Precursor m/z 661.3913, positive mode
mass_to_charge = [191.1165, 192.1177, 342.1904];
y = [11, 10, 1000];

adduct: [2M+Na]+
formula: C16H25N5O2
precursor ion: C32H50N10NaO4+
fragments: 342.1904 C16H25N5NaO2+
rdbe: 7
smiles: Cc1cnn(CCNC(=O)N2CCCN(C(=O)C3CC3)CC2)c1
instrument: Bruker timsTOF Pro 2
collision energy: 40 eV
ccs: 257.1
